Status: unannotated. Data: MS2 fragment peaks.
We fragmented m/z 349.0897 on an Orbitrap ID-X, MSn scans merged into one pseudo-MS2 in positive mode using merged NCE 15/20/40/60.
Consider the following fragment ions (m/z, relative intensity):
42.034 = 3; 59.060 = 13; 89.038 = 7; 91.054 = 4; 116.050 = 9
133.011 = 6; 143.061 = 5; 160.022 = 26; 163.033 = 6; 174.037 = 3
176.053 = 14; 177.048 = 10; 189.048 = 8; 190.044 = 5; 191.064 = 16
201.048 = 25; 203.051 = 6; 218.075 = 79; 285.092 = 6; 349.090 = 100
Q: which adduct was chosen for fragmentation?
[M+H]+
What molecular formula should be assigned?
C14H16N6OS2
Resolved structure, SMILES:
C[S+]([O-])c1nncn1Cc1nc(N)c2c3c(sc2n1)CCCC3
